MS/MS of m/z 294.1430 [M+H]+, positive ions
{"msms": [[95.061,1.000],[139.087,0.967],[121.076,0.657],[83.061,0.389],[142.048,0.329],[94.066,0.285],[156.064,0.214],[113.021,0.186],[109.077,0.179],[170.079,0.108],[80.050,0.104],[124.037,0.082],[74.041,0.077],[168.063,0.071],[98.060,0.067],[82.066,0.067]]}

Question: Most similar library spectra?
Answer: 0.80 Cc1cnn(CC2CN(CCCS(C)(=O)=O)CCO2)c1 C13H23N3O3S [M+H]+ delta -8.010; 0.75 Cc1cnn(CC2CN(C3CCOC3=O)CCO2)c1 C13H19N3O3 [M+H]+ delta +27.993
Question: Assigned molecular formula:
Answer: C12H18F3N3O2
Question: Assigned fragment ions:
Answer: 142.048 C4H7F3NO+, 139.087 C7H11N2O+, 121.076 C7H9N2+, 94.066 C6H8N+, 83.061 C4H7N2+
Question: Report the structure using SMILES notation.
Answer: Cc1cnn(CC2CN(CC(O)C(F)(F)F)CCO2)c1
Question: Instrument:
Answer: Bruker timsTOF Pro 2
Question: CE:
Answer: 60 eV
Question: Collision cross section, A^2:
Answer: 158.1
